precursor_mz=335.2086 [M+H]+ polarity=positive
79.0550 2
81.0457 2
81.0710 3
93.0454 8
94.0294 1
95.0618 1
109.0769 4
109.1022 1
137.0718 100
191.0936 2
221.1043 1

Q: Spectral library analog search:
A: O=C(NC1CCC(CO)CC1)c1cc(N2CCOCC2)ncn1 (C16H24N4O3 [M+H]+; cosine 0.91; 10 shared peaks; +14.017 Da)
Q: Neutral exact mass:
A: 334.2005
Q: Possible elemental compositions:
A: C17H26N4O3 (+2.5 ppm), C15H23FN8 (-4.9 ppm), C11H27N8O2P (+5.6 ppm); 20 CHNOPSFCl formulas within 10 ppm
Q: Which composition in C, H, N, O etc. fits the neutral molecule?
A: C17H26N4O3
Q: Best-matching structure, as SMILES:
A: O=C(NCCC1CCCCC1O)c1cc(N2CCOCC2)ncn1
Q: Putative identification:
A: rac-N-{2-[(1R,2R)-2-hydroxycyclohexyl]ethyl}-6-(morpholin-4-yl)pyrimidine-4-carboxamide
Q: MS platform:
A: Bruker timsTOF Pro 2
Q: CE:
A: 60 eV
Q: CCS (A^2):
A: 183.7
